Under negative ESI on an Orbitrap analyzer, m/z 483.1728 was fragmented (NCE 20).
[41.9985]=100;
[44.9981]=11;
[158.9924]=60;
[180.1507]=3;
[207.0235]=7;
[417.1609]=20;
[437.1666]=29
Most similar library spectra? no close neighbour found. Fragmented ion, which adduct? [M+HCOO]-. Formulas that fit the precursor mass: C20H27FN4O4S (+2.0 ppm), C20H30N4O3S2 (-3.0 ppm), C24H32Cl2O3 (+4.0 ppm); 103 CHNOPSFCl formulas within 5 ppm. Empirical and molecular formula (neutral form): C20H27FN4O4S. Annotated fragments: 437.1666 C20H26FN4O4S-; 207.0235 C9H7N2O2S-; 158.9924 C6H4FO2S-; 41.9985 CNO-. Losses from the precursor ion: CH2O2 (formic acid from the adduct) to 437.1666. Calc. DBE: 9. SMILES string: CC1CCCN(CCCNC(=O)c2nc(CCS(=O)(=O)c3ccc(F)cc3)no2)C1. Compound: 3-[2-(4-FLUOROBENZENESULFONYL)ETHYL]-N-[3-(3-METHYLPIPERIDIN-1-YL)PROPYL]-1,2,4-OXADIAZOLE-5-CARBOXAMIDE.
